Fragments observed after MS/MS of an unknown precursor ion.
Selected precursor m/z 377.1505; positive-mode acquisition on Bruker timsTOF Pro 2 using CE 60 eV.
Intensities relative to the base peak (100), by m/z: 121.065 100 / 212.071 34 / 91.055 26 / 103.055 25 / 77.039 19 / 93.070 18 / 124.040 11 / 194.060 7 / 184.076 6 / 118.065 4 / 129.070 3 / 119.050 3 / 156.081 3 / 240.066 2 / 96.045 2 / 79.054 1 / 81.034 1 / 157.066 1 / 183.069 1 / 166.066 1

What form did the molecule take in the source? [M+H]+. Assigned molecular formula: C22H20N2O4. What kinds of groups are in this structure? amide; lactam; benzene ring; furan. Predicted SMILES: O=C(NC1CCCc2occc21)c1occc1CN1C(=O)Cc2ccccc21. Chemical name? 3-[(2-oxo-2,3-dihydro-1H-indol-1-yl)methyl]-N-(4,5,6,7-tetrahydro-1-benzofuran-4-yl)furan-2-carboxamide.
